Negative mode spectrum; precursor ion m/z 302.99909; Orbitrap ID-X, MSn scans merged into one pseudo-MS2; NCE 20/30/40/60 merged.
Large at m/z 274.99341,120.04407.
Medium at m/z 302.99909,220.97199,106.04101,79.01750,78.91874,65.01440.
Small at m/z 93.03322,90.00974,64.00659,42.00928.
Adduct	[M-H]-
Neutral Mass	304.0072
Formula	C11H9BrN6
Smiles	Cc1[nH]ncc1-c1nnnn1-c1ccc(Br)cc1
Name	1-(4-bromophenyl)-5-(3-methyl-1H-pyrazol-4-yl)-1H-tetraazole
